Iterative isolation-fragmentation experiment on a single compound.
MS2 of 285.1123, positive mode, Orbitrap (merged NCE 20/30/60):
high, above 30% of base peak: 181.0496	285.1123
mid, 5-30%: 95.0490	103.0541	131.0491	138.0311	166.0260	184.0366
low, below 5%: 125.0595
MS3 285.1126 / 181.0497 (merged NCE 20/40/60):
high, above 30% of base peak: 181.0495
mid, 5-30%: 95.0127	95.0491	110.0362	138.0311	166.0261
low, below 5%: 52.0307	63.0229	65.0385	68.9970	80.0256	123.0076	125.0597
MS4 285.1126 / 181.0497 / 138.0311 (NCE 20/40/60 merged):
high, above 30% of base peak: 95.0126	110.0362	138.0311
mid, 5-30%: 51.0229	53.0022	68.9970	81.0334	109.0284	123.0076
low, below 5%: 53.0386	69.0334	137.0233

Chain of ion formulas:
C17H17O4+, minus C8H8 gives C9H9O4+, minus C2H3O gives C7H6O3+
Name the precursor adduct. [M+H]+
Candidate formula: C17H16O4
Assign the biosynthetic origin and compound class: Shikimates and Phenylpropanoids / Flavonoids
Annotation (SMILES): COc1cc(O)c(C(=O)C=Cc2ccccc2)c(OC)c1
What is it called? Flavokawain b
